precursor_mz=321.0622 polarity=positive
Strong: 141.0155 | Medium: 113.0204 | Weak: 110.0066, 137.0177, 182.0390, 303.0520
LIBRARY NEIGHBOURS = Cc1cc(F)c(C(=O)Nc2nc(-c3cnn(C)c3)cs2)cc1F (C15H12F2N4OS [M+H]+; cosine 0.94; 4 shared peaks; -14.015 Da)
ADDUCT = [M+H]+
NEUTRAL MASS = 320.0543
CANDIDATE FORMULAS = C14H10F2N4OS (+1.8 ppm), C7H15Cl2FN6O3 (-5.5 ppm), C16H8F4N2O (-7.3 ppm); 85 CHNOPSFCl formulas within 10 ppm
FORMULA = C14H10F2N4OS
PRECURSOR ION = C14H11F2N4OS+
SMILES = Cn1nc(-c2cccs2)nc1NC(=O)c1ccc(F)cc1F
INSTRUMENT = Bruker timsTOF Pro 2
COLLISION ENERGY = 40 eV
CCS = 167.2
